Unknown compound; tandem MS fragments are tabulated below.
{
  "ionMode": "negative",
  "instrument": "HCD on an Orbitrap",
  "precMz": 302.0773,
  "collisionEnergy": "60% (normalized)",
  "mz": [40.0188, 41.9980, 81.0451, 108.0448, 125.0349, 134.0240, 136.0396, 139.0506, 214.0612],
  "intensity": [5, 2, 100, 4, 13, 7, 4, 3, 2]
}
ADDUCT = [M-H]-
FORMULA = C14H13N3O5
SMILES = Cc1cc(C(=O)OCC(=O)Nc2ccc3c(c2)OCO3)n[nH]1
